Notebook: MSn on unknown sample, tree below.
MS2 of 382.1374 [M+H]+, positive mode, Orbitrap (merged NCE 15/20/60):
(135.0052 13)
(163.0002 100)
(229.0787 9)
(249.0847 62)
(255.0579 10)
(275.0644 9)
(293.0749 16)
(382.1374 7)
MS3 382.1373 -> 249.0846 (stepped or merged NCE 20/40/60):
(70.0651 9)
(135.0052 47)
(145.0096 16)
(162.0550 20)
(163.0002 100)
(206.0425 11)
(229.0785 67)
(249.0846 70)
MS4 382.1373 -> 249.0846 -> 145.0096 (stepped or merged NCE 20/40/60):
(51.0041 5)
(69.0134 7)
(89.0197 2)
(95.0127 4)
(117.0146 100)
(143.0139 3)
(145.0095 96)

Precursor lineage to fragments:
C18H19F3N3O3+ -(C8H7NO)-> C10H12F3N2O2+ -(C4H9FN2)-> C6H3F2O2+
{"formula": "C18H18F3N3O3", "smiles": "Cc1ccc(NC(=O)N2CCN(C(=O)c3ccoc3C(F)(F)F)CC2)cc1"}
